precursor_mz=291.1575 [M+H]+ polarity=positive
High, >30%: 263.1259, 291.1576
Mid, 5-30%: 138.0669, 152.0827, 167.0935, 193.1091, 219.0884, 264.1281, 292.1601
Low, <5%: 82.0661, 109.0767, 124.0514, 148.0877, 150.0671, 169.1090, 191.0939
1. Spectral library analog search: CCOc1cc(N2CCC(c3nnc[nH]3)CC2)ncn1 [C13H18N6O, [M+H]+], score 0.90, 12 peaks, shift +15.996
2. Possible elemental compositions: C13H18N6O2 (+3.8 ppm), C10H22N6O2S (-7.8 ppm), C8H16F2N10 (-8.7 ppm), C14H23FO5 (-9.4 ppm), C10H19F5N4 (-9.5 ppm); 21 CHNOPSFCl formulas within 10 ppm
3. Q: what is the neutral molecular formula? C13H18N6O2
4. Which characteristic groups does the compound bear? piperidine; pyrimidine
5. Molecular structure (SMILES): CCOc1cc(N2CCC(c3nc(=O)[nH][nH]3)CC2)ncn1
6. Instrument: Bruker timsTOF Pro 2
7. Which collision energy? stepped 20/40/60 eV
8. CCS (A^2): 173.1
